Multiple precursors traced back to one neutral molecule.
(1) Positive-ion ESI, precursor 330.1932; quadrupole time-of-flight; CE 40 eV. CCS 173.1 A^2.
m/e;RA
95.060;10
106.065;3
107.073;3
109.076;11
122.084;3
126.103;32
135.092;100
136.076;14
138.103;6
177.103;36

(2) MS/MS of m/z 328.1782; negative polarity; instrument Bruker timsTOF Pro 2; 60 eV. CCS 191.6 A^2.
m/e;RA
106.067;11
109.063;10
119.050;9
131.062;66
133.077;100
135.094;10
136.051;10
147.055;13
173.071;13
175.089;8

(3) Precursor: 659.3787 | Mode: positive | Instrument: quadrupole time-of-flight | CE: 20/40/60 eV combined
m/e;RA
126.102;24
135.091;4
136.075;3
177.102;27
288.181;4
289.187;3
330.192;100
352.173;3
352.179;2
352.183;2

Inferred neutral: 329.1859 from 330.1932 as [M+H]+; 329.1855 from 328.1782 as [M-H]-; 329.1857 from 659.3787 as [2M+H]+
{"formula": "C17H23N5O2", "fragments": "from the [M+H]+ precursor, 177.103 C10H13N2O+, 136.076 C8H10NO+, 135.092 C8H11N2+, 126.103 C6H12N3+, 109.076 C6H9N2+", "smiles": "CC(=O)Nc1ccc(C)c(NCC(=O)Nc2c(C)nn(C)c2C)c1", "name": "2-[(5-acetamido-2-methylphenyl)amino]-N-(1,3,5-trimethyl-1H-pyrazol-4-yl)acetamide"}
